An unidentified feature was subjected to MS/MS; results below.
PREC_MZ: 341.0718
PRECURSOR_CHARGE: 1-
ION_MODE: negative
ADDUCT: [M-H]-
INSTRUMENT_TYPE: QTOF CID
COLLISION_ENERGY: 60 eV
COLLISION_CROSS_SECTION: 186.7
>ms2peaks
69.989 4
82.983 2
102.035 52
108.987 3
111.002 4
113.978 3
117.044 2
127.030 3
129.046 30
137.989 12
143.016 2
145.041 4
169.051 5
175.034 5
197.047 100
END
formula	C16H14N4O3S
smiles	CCOC(=O)Cc1csc(NC(=O)c2cnc3ccccc3n2)n1
